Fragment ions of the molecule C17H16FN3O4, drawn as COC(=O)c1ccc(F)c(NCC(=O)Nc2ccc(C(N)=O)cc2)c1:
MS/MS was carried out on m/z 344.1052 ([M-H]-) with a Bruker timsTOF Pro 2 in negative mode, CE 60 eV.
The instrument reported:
INTENSE (> 30 %): 92.0510 117.0459 135.0567
MODERATE (5–30 %): 115.0300 116.0375 116.0506 117.0230 175.0520 210.0795 216.0569 234.0686 235.0764
FAINT (≤ 5 %): 89.0285 93.0343 119.0369 142.0407
